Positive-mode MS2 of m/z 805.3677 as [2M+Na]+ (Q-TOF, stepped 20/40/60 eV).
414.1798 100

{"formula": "C23H25N3O3", "fragments": "414.1798 C23H25N3NaO3+"}
